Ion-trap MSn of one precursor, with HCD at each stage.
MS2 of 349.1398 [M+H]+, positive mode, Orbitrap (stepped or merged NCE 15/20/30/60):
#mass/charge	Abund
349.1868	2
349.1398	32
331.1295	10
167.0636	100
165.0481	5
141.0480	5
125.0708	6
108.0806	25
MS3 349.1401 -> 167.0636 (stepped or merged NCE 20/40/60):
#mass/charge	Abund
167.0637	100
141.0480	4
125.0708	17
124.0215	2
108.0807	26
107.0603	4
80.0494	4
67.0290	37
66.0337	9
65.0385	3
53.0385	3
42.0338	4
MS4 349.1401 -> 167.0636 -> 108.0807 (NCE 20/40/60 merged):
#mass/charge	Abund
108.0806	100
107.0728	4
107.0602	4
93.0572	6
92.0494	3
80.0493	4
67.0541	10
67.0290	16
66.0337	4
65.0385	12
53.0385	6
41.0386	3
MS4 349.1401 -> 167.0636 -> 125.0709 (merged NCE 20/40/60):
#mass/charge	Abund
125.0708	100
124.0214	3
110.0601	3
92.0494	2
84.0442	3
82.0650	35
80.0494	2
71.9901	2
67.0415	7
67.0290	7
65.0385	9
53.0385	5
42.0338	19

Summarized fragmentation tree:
C18H25N2OS2+ -(C10H14OS)-> C8H11N2S+ -(CHNS)-> C7H10N+
1. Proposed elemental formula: C18H24N2OS2
2. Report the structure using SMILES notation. Cc1cc(C)nc(SCC[S+]([O-])c2ccc(C(C)(C)C)cc2)n1
